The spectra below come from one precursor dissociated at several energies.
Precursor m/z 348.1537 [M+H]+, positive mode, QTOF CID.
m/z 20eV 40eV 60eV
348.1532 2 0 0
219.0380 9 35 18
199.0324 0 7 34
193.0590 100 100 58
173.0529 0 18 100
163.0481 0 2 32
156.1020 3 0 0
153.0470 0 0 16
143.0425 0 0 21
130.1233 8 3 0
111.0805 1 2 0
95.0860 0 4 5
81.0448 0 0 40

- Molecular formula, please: C15H20F3N3O3
- Write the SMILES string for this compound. O=C(NCCC1CCCCO1)Nc1cccn(CC(F)(F)F)c1=O
